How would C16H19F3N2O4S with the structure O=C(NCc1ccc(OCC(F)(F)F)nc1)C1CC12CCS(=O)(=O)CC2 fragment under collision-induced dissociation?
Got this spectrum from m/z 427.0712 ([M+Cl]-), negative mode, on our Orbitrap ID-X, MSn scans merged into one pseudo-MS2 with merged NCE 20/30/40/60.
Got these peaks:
BIG PEAKS (over 30%): [63.9621 [O2S-]	64.9699 [HO2S-]	391.0947 [C16H18F3N2O4S-]	427.0715]
MID-SIZE PEAKS (5 to 30%): [94.9804	121.0402 [C6H5N2O-]	327.1327 [C16H18F3N2O2-]]
